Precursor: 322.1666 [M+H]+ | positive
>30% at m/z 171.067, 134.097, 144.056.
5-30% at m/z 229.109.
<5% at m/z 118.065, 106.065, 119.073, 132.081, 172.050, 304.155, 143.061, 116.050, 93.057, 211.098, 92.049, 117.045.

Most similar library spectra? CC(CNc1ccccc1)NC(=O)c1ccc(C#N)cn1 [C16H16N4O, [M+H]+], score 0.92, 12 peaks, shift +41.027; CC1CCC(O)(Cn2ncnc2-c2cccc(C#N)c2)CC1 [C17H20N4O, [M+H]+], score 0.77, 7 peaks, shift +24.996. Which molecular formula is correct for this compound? C18H19N5O. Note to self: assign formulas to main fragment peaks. 229.109 C12H13N4O+; 171.067 C9H7N4+; 144.056 C8H6N3+; 134.097 C9H12N+; 118.065 C8H8N+. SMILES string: CC(CNc1ccccc1)NC(=O)c1cc(-n2cccn2)ccn1. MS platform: Bruker timsTOF Pro 2. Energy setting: 40 eV. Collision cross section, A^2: 182.2.
